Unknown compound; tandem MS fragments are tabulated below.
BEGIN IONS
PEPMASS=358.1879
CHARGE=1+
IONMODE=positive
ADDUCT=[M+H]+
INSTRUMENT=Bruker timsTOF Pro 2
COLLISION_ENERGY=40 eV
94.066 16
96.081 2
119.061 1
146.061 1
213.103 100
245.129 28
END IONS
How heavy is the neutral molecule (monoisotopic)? 357.1801
Which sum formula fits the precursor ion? C18H24N5O3+
What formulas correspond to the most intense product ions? 245.129 C14H17N2O2+, 213.103 C13H13N2O+, 94.066 C6H8N+
Can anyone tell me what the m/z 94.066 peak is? C6H8N+
The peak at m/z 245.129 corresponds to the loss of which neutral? C4H7N3O
Based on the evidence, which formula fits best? C18H23N5O3
Rings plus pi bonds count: 10
Can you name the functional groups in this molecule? methoxy, tertiary amine, nitrile, benzene ring, pyrrolidine
Report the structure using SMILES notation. CCn1c(C2CC(OC)CN2CCOc2ccccc2C#N)n[nH]c1=O
